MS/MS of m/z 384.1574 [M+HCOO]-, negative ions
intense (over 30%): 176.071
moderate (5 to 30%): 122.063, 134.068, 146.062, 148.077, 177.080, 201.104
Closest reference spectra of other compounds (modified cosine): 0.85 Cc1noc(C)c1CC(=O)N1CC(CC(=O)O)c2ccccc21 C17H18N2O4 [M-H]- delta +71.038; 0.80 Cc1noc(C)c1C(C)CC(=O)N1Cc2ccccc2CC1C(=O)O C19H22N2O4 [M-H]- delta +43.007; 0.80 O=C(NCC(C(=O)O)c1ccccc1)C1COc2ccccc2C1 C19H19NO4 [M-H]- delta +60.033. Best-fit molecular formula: C19H21N3O3. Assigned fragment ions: 201.104 C12H13N2O-; 176.071 C10H10NO2-; 148.077 C9H10NO-. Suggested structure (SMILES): CC(NC(=O)COc1cccc(N2CCCC2=O)c1)c1cccnc1. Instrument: Bruker timsTOF Pro 2. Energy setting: 60 eV. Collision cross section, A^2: 188.4.
